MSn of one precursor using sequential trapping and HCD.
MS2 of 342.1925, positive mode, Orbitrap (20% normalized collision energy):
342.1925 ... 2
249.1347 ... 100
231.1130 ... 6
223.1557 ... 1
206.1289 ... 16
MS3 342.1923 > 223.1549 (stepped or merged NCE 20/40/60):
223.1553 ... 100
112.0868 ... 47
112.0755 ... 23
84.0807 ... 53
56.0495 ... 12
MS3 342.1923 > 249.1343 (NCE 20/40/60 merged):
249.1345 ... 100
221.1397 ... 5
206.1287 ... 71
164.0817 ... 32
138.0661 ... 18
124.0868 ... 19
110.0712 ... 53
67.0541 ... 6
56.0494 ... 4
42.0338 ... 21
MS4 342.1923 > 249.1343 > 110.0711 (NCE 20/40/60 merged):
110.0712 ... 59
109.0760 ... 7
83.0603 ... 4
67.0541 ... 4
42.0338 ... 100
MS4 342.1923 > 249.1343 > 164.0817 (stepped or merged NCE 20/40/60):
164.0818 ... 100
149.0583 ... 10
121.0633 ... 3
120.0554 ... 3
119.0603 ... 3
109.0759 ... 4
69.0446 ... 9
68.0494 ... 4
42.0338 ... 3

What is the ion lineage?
C18H24N5O2+ -(C7H5NO)-> C11H19N4O+
C18H24N5O2+ -(C6H7N)-> C12H17N4O2+ -(C7H9NO2)-> C5H8N3+
C18H24N5O2+ -(C6H7N)-> C12H17N4O2+ -(C4H7NO)-> C8H10N3O+
Q: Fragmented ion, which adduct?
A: [M+H]+
Q: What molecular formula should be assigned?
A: C18H23N5O2
Q: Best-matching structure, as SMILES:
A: O=C(Nc1ccccc1)N1CCCC(C(=O)N(C)c2cnn(C)c2)C1
Q: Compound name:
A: N3-methyl-N3-(1-methyl-1H-pyrazol-4-yl)-N1-phenylpiperidine-1,3-dicarboxamide
